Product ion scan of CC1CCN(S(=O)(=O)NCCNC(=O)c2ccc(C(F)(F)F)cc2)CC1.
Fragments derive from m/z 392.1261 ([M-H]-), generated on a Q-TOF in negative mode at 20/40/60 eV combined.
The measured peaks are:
{78.974 | 7.8% [HNO2S-]; 79.958 | 21.1% [O3S-]; 80.966 | 21.0%; 145.027 | 8.8% [C7H4F3-]; 177.071 | 29.0%; 211.050 | 10.4% [C10H6F3N2-]; 293.022 | 100.0% [C10H8F3N2O3S-]; 392.127 | 43.3% [C16H21F3N3O3S-]}
CCS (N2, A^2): 190.2
